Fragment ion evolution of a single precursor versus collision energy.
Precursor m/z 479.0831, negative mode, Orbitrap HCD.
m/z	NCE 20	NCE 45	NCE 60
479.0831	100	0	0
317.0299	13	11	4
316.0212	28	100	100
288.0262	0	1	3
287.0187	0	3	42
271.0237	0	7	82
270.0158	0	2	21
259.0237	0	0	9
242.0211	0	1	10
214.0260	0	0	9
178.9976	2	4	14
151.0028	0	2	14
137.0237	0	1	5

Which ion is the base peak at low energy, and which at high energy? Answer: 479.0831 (C21H19O13-) and 316.0212 (C15H8O8-), respectively.
adduct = [M-H]-
fragments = 317.0299 C15H9O8-, 316.0212 C15H8O8-, 287.0187 C14H7O7-, 271.0237 C14H7O6-, 270.0158 C14H6O6-, 151.0028 C7H3O4-
formula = C21H20O13
smiles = O=c1c(OC2OC(CO)C(O)C(O)C2O)c(-c2cc(O)c(O)c(O)c2)oc2cc(O)cc(O)c12
name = myricetin-3-O-hexoside
